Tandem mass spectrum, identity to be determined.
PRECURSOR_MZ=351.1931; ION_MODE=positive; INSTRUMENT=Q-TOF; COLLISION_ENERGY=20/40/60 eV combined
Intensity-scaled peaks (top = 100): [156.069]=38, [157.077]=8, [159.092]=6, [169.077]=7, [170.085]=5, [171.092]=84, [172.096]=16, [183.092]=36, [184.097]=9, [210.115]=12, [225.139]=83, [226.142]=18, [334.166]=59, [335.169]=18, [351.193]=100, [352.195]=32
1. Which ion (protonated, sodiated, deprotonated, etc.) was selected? [M+H]+
2. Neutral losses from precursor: H3N (ammonia) to 334.166
3. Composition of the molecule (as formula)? C19H22N6O
4. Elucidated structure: Cc1ccc2nccc(N3CCC(n4cnc(C(N)=O)c4N)CC3)c2c1
